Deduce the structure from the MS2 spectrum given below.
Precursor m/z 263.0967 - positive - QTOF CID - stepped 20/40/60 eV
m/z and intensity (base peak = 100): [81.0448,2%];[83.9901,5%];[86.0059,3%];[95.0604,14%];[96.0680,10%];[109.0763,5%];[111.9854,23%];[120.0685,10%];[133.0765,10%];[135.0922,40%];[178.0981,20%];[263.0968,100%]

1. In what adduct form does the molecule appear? [M+H]+
2. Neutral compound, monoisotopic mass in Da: 262.0888
3. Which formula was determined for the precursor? C12H15N4OS+
4. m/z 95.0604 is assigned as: C5H7N2+
5. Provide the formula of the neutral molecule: C12H14N4OS
6. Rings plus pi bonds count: 8
7. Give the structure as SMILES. Cc1cn2c(n1)CCC(NC(=O)c1cscn1)C2
8. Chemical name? N-{2-methyl-5H,6H,7H,8H-imidazo[1,2-a]pyridin-6-yl}-1,3-thiazole-4-carboxamide
